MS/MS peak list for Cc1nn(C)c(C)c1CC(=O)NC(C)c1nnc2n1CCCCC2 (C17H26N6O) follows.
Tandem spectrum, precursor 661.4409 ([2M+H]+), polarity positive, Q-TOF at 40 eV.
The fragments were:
181.145:0.11,331.224:1.00
